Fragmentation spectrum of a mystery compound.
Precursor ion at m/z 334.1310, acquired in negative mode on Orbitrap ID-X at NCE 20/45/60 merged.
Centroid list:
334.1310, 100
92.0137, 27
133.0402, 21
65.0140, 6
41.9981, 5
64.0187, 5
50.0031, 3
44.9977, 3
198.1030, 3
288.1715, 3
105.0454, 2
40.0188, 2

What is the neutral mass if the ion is [M-H]-? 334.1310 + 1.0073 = 335.1383 Da.
We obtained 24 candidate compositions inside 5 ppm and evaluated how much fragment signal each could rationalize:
C18H17N5O2 +0.2 ppm, 97%
C10H21N7O4S +2.1 ppm, 97%
C15H18FN5O3 -3.3 ppm, 97%
Tie-break: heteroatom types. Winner C18H17N5O2 (+0.2 ppm, RDBE 13); runner-up C10H21N7O4S needs more element kinds.
Observed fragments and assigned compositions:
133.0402 C7H5N2O-, loss of C11H11N3O
65.0140 C3HN2-, loss of C15H15N3O2
50.0031 C3N-, loss of C15H16N4O2
41.9981 CNO-, loss of C17H16N4O; cyanate
Fragment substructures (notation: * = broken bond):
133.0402 *c1cc(-c2ccco2)[nH]n1
65.0140 *c1cc(*)[nH]n1
Our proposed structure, [nH]1nc(C(=O)Nc2ccc3cnn(C(C)C)c3c2)cc1-c1ccco1, matches the formula C18H17N5O2.
